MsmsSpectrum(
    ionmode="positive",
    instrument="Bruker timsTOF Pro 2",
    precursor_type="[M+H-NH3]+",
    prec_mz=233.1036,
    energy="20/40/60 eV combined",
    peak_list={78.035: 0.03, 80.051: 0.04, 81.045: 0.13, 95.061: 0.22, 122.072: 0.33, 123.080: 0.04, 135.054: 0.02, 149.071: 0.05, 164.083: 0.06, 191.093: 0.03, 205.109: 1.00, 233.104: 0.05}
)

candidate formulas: C11H15N5O2 (+1.2 ppm), C10H20ClN3O2 (-6.1 ppm), C6H15F4N5O (+6.4 ppm); 8 CHNOPSFCl formulas within 10 ppm
formula: C11H15N5O2
neutral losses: CO (carbon monoxide) to 205.109
name: N-(1-carbamoylcyclopropyl)-6-methyl-2-(methylamino)pyrimidine-4-carboxamide
smiles: CNc1nc(C)cc(C(=O)NC2(C(N)=O)CC2)n1
